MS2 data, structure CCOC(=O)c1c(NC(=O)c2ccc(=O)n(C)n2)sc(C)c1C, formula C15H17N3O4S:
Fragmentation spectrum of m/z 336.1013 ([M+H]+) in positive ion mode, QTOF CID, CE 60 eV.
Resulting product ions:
# S, > 30 %
152.0171 [C7H6NOS+], 180.0117 [C8H6NO2S+]
# M, 5–30 %
65.0386, 80.0485, 85.9693, 92.0495, 97.0108, 109.0111 [C6H5S+], 119.0360, 124.0212 [C6H6NS+], 134.0070 [C7H4NS+]
# W, ≤ 5 %
109.0290
